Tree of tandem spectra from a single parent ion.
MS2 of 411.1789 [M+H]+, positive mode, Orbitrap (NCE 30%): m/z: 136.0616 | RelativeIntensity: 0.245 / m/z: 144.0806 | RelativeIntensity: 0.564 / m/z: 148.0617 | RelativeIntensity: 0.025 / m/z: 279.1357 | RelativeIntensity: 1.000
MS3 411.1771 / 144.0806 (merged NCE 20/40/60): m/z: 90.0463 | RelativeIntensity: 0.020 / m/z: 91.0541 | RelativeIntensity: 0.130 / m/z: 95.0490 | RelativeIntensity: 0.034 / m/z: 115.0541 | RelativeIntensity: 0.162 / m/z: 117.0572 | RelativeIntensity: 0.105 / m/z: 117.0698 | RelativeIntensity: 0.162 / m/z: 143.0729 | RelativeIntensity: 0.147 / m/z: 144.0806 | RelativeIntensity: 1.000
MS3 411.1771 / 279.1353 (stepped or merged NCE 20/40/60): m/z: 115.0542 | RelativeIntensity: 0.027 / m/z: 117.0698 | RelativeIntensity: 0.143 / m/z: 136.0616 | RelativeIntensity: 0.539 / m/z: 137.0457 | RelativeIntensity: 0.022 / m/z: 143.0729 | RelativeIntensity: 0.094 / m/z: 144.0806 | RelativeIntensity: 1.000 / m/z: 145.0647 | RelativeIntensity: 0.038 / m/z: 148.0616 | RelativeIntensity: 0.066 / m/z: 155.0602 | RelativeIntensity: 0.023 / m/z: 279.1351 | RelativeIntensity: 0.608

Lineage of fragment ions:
C20H23N6O4+, minus C10H13N5O4 gives C10H10N+
C20H23N6O4+, minus C5H8O4 gives C15H15N6+
What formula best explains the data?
C20H22N6O4
Report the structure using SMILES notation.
OCC1OC(n2cnc3c(NCCc4c[nH]c5ccccc45)ncnc32)C(O)C1O
Name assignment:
A2AR-agonist-1
